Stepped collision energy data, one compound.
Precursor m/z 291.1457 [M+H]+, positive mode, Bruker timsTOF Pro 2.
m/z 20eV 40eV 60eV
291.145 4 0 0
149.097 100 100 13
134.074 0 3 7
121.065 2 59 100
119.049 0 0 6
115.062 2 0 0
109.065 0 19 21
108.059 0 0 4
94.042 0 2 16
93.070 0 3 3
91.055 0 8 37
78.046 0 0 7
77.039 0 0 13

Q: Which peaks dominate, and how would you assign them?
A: 149.097 C10H13O+; 109.065 C7H9O+; 91.055 C7H7+; 77.039 C6H5+
Q: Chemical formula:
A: C14H18N4O3
Q: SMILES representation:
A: COc1ccc(C(C)(C)C(=O)NCc2n[nH]c(=O)[nH]2)cc1
